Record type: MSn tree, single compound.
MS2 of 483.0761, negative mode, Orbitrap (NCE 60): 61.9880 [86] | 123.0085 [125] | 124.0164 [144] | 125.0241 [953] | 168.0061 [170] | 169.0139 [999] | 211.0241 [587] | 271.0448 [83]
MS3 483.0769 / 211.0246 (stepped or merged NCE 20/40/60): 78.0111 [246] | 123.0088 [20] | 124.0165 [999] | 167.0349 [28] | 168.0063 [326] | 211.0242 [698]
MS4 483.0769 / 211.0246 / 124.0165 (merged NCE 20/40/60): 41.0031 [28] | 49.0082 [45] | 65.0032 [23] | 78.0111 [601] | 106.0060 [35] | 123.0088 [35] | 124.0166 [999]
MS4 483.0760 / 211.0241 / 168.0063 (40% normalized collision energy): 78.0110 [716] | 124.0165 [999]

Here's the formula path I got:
C20H19O14-, minus C11H12O8 gives C9H7O6-, minus C3H3O3 gives C6H4O3-
C20H19O14-, minus C11H12O8 gives C9H7O6-, minus C2H3O gives C7H4O5-
Anyone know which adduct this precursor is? [M-H]-
What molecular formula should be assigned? C20H20O14
Natural-product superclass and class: Shikimates and Phenylpropanoids; Phenolic acids (C6-C1); Gallotannins
Structure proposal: O=C(OCC1OC(OC(=O)c2cc(O)c(O)c(O)c2)C(O)C(O)C1O)c1cc(O)c(O)c(O)c1
What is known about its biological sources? Phyllanthus emblica, Terminalia chebula, Vachellia tortilis, Vachellia nilotica, among others
